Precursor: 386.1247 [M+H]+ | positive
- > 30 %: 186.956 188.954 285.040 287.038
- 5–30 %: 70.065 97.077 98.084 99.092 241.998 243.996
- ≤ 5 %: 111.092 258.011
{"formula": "C17H25BrFN3O", "smiles": "CCC(C)NC(=O)CN1CCN(Cc2ccc(Br)cc2F)CC1", "instrument": "Bruker timsTOF Pro 2", "collision_energy": "40 eV", "ccs": "184.2"}
